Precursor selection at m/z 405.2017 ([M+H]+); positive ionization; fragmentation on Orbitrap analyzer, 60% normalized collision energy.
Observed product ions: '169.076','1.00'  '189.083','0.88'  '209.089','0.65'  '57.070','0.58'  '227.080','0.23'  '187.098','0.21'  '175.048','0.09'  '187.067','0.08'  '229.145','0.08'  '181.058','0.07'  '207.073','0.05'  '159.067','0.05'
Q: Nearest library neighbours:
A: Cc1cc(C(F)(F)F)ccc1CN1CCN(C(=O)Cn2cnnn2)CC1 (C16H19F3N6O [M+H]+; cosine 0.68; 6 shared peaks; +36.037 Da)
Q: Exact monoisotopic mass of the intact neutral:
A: 404.1936
Q: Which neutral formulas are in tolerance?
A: C21H28N2O6 (-0.8 ppm), C20H23F3N6 (+2.0 ppm), C13H31F2N6O2PS (+2.3 ppm), C14H33FN4O4S2 (+4.2 ppm); 55 CHNOPSFCl formulas within 5 ppm
Q: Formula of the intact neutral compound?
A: C20H23F3N6
Q: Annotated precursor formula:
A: C20H24F3N6+
Q: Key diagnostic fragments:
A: 57.070 = butyl cation
Q: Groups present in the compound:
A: pyridine; piperidine; trifluoromethyl
Q: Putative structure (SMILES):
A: CC(C)(C)c1ccc2nnc(C3CCN(c4ncccc4C(F)(F)F)CC3)n2n1
